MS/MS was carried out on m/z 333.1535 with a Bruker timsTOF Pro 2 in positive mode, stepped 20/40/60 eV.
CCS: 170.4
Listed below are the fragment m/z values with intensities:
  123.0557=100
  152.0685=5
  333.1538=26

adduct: [M+H]+
neutral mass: 332.1460
formula: C14H19F3N4O2
rdbe: 6
groups: amide; piperidine; pyrazole; trifluoromethyl
smiles: CC(=O)NC1CCC(C(F)(F)F)N(C(=O)c2cc(C)nn2C)C1
